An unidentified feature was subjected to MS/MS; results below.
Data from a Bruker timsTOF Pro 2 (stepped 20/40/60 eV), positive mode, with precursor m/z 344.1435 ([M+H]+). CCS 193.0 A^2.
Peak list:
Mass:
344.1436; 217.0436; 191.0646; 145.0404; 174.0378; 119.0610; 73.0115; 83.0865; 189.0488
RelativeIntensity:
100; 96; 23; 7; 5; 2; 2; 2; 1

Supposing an [M+H]+ ion, M works out to 344.1435 - 1.0073 = 343.1362 Da.
60 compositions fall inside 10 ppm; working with C18H21N3O2S (+2.3 ppm; RDBE 10).
Observed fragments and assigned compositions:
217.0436 C11H9N2OS+, loss of C7H13NO
191.0646 C10H11N2S+, loss of C8H11NO2
174.0378 C10H8NS+, loss of C8H14N2O2
145.0404 C8H5N2O+, loss of C10H17NOS
Pretty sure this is N-(cyclopentylmethyl)-N'-[3-(4-methyl-1,3-thiazol-2-yl)phenyl]ethanediamide, C18H21N3O2S, SMILES Cc1csc(-c2cccc(NC(=O)C(=O)NCC3CCCC3)c2)n1.
